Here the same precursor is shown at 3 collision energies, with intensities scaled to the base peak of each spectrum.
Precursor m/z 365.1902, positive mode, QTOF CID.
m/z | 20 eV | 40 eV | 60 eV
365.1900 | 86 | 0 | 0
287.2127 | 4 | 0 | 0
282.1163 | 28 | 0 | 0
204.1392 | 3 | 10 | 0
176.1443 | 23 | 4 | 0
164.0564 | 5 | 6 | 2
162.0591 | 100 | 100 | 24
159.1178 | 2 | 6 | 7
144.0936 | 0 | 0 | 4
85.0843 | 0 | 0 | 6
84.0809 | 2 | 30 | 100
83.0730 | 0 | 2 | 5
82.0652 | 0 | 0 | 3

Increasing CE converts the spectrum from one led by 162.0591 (C6H12NO2S+) to one led by 84.0809 (C5H10N+).
How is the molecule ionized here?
[M+H]+
Assigned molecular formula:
C19H28N2O3S
2D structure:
Cc1cc(C)cc(C2CCN(C(=O)C3CCCCN3S(C)(=O)=O)C2)c1
Compound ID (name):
2-[3-(3,5-dimethylphenyl)pyrrolidine-1-carbonyl]-1-methanesulfonylpiperidine
